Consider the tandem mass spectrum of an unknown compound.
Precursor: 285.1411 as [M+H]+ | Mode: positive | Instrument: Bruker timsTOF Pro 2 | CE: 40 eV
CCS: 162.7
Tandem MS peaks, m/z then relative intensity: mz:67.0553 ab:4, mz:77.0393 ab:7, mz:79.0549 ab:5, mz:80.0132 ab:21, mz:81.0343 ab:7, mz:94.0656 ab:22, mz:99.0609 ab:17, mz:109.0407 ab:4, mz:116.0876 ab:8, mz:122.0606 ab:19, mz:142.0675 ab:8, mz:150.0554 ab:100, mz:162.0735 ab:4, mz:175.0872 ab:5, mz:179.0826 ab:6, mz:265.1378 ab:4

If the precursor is [M+H]+, then M = 285.1411 - 1.0073 = 284.1338 Da.
We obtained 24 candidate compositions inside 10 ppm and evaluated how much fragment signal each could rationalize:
C14H18F2N2O2 +0.7 ppm, 100%
C9H16N8O3 -2.5 ppm, 85%
C9H19ClF2N6 +3.7 ppm, 76%
The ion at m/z 99.0609 discriminates the candidates: C14H18F2N2O2 gives C6H8F+, while C9H16N8O3 offers no subformula.
Going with C14H18F2N2O2 here - most fragments fit it, +0.7 ppm off, RDBE 6.
Which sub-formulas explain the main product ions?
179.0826 C9H11N2O2+, loss of C5H8F2
150.0554 C8H8NO2+, loss of C6H11F2N
122.0606 C7H8NO+, loss of C7H11F2NO
116.0876 C6H11FN+, loss of C8H8FNO2
99.0609 C6H8F+, loss of C8H11FN2O2
94.0656 C6H8N+, loss of C8H11F2NO2
80.0132 C4H2NO+, loss of C10H17F2NO
Substructure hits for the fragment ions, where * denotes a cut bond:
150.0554 *C(=O)c1onc2c1CCCC2
122.0606 *c1onc2c1CCCC2
The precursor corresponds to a C14H18F2N2O2 species with structure C1(C)CN(C(=O)c2onc3c2CCCC3)CCC1(F)F.
